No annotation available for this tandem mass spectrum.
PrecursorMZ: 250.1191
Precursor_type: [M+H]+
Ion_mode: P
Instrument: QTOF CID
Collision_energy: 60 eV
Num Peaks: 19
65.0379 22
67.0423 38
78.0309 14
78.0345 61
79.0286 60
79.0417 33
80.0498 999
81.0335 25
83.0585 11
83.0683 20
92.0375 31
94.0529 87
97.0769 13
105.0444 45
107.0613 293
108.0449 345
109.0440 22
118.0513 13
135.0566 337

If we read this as [M+H]+, the neutral should be 250.1191 - 1.0073 = 249.1118 Da.
formula_candidates=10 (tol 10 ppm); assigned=C12H15N3O3; error=+1.9 ppm; rdbe=7
Candidate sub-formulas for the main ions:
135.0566 C7H7N2O+, loss of C5H9NO2
108.0449 C6H6NO+, loss of C6H10N2O2
107.0613 C6H7N2+, loss of C6H9NO3
105.0444 C6H5N2+, loss of C6H11NO3
94.0529 C5H6N2+, loss of C7H10NO3
80.0498 C5H6N+, loss of C7H10N2O3
79.0286 C4H3N2+, loss of C8H13NO3
78.0345 C5H4N+, loss of C7H12N2O3
67.0423 C4H5N+, loss of C8H11N2O3
ID: CCc1ncncc1C(=O)NCC1(C(=O)O)CC1  FORMULA: C12H15N3O3
